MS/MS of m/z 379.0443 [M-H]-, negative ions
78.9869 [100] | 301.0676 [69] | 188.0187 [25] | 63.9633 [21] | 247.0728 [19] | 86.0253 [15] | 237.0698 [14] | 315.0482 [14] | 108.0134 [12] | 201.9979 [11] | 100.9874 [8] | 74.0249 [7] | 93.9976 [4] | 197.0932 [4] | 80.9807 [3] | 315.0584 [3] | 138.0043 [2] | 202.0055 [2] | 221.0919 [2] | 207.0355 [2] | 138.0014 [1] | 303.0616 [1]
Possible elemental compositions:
C13H17FN2O6S2 (+1.0 ppm), C11H18ClFO11 (-1.6 ppm), C20H11F2N2O2P (-2.7 ppm), C19H12F4O2S (+5.7 ppm); 195 CHNOPSFCl formulas within 10 ppm
Give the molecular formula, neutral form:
C13H17FN2O6S2
Index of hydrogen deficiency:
6
Which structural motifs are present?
carboxylic acid, amide, sulfonamide, morpholine, thiophene, aryl fluoride
Record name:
2-(N-{[4-(5-fluorothiophene-2-carbonyl)morpholin-2-yl]methyl}methanesulfonamido)acetic acid
Please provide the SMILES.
c1(F)ccc(C(=O)N2CCOC(CN(CC(=O)O)S(C)(=O)=O)C2)s1
Instrument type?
Bruker timsTOF Pro 2
Energy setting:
40 eV
CCS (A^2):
177.5
